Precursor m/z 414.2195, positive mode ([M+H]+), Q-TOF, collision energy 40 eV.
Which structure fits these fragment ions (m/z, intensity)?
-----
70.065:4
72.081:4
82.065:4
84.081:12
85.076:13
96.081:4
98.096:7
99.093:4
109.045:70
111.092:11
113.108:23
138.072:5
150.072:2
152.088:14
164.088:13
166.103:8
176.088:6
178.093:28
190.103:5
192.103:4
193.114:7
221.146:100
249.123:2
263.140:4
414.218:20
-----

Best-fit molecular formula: C23H28FN3O3
Tentative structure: O=C(CN1CCCN(Cc2ccc(F)cc2)CC1)Nc1ccc2c(c1)OCCCO2
